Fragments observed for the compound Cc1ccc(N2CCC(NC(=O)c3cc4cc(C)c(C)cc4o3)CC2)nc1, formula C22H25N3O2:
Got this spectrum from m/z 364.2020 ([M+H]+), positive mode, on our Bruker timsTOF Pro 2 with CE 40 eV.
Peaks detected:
short (<5%) at m/z 92.050 [C6H6N+].
medium (5-30%) at m/z 175.123 [C11H15N2+]; 173.060 [C11H9O2+]; 147.092 [C9H11N2+].
tall (>30%) at m/z 121.076 [C7H9N2+].
